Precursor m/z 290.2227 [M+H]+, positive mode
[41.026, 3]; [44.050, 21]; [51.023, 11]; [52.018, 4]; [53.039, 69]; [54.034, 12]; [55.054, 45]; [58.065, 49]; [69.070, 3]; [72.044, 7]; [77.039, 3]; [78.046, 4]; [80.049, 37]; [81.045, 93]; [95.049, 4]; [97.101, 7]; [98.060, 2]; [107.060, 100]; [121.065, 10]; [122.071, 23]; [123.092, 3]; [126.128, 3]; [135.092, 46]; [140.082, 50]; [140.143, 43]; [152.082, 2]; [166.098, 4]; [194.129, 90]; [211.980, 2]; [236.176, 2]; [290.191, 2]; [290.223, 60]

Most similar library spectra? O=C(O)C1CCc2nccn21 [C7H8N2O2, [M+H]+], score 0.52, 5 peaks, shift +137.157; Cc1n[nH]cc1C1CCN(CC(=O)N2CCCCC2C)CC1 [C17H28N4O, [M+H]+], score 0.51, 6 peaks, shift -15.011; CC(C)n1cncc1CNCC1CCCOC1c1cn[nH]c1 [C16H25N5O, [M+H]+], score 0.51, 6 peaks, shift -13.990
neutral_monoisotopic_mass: 289.2154
Assigned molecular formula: C17H27N3O
Precursor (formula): C17H28N3O+
Annotation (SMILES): CN(CC1CCCCC1)C(=O)Cn1cc(C2CCC2)cn1
Instrument: Orbitrap ID-X, MSn scans merged into one pseudo-MS2
Which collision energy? merged NCE 20/40/45/60
